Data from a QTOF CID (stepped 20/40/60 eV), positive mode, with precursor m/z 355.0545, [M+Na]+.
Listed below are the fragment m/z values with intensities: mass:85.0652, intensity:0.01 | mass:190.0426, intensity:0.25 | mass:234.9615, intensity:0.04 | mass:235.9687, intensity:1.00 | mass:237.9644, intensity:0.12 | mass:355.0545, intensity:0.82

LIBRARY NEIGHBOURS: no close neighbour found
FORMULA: C16H16N2O2S2
SMILES: Cc1ccc(C)c(CS(=O)Cc2noc(-c3ccsc3)n2)c1
